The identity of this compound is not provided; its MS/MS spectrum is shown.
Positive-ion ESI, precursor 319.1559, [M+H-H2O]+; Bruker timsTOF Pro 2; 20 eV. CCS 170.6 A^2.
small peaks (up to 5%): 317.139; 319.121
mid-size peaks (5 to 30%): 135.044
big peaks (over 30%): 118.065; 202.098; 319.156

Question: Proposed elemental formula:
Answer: C19H20N4O2
Question: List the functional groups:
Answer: amide, lactam, benzene ring, pyridine, piperazine
Question: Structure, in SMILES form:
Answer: CC1CN(c2ncccc2C(=O)N2CCc3ccccc32)CC(=O)N1
